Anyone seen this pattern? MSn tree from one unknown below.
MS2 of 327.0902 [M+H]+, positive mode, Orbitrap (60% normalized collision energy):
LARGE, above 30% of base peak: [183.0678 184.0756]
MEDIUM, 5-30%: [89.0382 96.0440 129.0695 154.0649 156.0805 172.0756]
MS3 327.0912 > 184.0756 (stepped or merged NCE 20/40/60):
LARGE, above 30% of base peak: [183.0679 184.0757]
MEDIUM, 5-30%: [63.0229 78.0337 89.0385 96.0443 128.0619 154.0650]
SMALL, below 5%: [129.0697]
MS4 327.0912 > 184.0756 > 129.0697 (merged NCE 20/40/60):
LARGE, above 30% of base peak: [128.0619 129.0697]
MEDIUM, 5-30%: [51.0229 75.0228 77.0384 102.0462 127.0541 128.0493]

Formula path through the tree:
C16H15N4O2S+ -(C4H5N3OS)-> C12H10NO+ -(C2HNO)-> C10H9+
Candidate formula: C16H14N4O2S. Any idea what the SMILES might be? Cc1nnsc1C(=O)NCc1cccc(Oc2ccccn2)c1.
